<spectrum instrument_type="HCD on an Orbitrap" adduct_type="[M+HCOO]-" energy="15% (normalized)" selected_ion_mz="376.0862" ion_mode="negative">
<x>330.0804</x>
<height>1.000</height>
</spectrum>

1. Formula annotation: C17H17NO4S
2. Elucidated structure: CC(=O)Nc1ccc(C(=O)CS(=O)(=O)c2ccc(C)cc2)cc1
